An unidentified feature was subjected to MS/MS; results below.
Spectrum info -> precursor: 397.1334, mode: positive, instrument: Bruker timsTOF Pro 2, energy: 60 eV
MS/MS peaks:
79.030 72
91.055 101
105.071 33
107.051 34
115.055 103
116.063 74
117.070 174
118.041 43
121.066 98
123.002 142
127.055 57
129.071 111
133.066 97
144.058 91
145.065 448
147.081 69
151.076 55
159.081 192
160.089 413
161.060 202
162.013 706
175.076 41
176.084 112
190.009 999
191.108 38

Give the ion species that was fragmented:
[M+H]+
What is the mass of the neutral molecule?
396.1256
Which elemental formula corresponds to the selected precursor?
C20H21N4O3S+
What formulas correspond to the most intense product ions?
190.009 C8H4N3OS+; 162.013 C7H4N3S+; 161.060 C10H9O2+; 159.081 C11H11O+; 145.065 C10H9O+; 129.071 C10H9+; 123.002 C5H3N2S+; 117.070 C9H9+
Peak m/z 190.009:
C8H4N3OS+
Precursor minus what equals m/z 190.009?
C12H17NO2
Do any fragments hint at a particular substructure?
91.055 = benzyl/tropylium
Which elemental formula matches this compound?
C20H20N4O3S
Unsaturation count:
13
Which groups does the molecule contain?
amide, methoxy, benzene ring, pyrrolidine, thiazole, pyrimidine
Tentative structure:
COc1ccc(C2CCCN2C(=O)c2csc(-c3ncccn3)n2)cc1OC
